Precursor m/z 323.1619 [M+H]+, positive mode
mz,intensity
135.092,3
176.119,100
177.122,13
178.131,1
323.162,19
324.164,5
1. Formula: C17H18N6O
2. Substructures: tertiary amine, pyridine, imidazole
3. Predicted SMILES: c1ccc(-c2noc(CN3CCc4c(ncn4C4CC4)C3)n2)nc1
4. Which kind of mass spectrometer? Bruker timsTOF Pro 2
5. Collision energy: 20 eV
6. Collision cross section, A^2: 165.7
